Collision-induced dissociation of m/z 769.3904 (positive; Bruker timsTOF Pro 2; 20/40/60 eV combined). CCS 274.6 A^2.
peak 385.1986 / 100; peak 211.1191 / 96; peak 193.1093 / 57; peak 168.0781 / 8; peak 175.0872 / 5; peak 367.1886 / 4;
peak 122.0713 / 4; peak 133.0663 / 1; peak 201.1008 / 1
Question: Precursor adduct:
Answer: [2M+H]+
Question: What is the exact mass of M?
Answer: 384.1910
Question: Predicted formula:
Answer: C19H24N6O3
Question: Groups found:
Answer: amide, alcohol, benzene ring, pyrazole
Question: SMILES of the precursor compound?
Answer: Cc1ccc(-c2nnc(C(C)Nc3cnn(CC(=O)NCCO)c3)o2)cc1C
